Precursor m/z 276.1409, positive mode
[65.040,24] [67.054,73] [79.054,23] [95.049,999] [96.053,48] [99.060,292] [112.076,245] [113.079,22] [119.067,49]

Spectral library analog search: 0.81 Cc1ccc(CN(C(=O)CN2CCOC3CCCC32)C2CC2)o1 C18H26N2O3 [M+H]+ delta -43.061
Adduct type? [M+H]+
Neutral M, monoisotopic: 275.1333
Suggest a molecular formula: C13H19F2NO3
Top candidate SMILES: N(C(=O)C1CCC(F)(F)CC1)C1CCCC1C(=O)O
Instrument: Bruker timsTOF Pro 2
CE: 40 eV
Collision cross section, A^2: 162.6
